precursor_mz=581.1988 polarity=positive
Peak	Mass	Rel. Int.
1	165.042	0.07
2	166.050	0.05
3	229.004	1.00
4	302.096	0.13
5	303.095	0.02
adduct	[2M+Na]+
formula	C13H17N3O2S
precursor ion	C26H34N6NaO4S2+
smiles	CCN(CC)S(=O)(=O)Nc1cccc2cccnc12
name	diethyl[(quinolin-8-yl)sulfamoyl]amine
instrument	Bruker timsTOF Pro 2
collision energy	40 eV
ccs	285.3
